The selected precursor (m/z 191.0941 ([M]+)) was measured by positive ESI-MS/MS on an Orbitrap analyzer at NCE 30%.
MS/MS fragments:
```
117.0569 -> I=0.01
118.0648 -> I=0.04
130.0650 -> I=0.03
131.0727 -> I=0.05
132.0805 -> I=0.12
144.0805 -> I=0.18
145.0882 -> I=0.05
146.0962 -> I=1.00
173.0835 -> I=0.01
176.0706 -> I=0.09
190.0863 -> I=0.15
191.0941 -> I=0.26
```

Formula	C11H13NO2
Fragments	190.0863 C11H12NO2+; 176.0706 C10H10NO2+; 146.0962 C10H12N+; 145.0882 C10H11N+; 144.0805 C10H10N+; 132.0805 C9H10N+; 131.0727 C9H9N+; 118.0648 C8H8N+
Groups	carboxylic acid, aniline nitrogen, benzene ring
Smiles	CN1CC(C(=O)O)Cc2ccccc21
